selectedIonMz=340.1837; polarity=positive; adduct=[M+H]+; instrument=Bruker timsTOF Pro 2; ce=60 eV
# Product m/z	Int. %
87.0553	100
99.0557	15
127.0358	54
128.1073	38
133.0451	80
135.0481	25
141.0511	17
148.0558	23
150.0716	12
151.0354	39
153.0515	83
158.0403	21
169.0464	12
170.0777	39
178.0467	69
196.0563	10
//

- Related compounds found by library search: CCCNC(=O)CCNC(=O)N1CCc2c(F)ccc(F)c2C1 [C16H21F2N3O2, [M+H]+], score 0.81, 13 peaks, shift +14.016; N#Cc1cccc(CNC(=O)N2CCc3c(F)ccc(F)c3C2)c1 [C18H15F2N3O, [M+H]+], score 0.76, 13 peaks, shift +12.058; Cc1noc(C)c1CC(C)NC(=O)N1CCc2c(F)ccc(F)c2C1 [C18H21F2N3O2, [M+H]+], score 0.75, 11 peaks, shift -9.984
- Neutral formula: C17H23F2N3O2
- Which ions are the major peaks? 153.0515 C9H7F2+, 133.0451 C9H6F+, 87.0553 C3H7N2O+
- Putative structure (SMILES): CC(C)(C)C(=O)NCCNC(=O)N1CCc2c(F)ccc(F)c2C1
